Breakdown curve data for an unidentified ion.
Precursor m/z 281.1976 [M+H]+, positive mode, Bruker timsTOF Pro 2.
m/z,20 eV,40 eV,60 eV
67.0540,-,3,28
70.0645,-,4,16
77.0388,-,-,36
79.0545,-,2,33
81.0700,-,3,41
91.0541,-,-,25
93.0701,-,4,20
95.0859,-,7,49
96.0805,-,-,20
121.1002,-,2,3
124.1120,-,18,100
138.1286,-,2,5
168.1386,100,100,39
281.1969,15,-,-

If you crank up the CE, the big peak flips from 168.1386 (C10H18NO+) to 124.1120 (C8H14N+).
FRAGMENTS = 168.1386 C10H18NO+; 124.1120 C8H14N+; 96.0805 C6H10N+; 95.0859 C7H11+; 93.0701 C7H9+; 91.0541 C7H7+; 81.0700 C6H9+; 79.0545 C6H7+
FORMULA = C14H24N4O2
SMILES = C1COCCC12CCN(Cc1nc(N(C)C)no1)C2C
